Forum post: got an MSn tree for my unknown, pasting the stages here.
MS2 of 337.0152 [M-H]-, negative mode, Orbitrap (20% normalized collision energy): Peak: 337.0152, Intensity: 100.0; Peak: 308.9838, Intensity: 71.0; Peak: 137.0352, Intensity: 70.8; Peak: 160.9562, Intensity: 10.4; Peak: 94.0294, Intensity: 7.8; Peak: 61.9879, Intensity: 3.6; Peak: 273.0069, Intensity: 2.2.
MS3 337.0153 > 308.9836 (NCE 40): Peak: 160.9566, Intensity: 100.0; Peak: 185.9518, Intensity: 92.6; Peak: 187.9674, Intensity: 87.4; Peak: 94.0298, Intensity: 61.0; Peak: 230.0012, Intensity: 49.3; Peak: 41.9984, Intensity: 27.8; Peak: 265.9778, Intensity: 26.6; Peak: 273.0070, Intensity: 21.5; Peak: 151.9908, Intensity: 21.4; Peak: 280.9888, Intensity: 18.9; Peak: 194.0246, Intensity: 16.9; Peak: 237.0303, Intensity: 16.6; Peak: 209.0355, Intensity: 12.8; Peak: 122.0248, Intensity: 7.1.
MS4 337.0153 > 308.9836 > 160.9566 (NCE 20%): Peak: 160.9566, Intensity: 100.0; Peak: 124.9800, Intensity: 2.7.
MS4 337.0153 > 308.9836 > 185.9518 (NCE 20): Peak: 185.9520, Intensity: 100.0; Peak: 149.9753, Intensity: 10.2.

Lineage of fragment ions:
C15H11Cl2N2O3- -(C2H4)-> C13H7Cl2N2O3- -(C7H4N2O2)-> C6H3Cl2O-
C15H11Cl2N2O3- -(C2H4)-> C13H7Cl2N2O3- -(C6H5NO2)-> C7H2Cl2NO-
formula	C15H12Cl2N2O3
smiles	O=C(NC1CCOc2c1ccc(Cl)c2Cl)c1cccc(=O)[nH]1
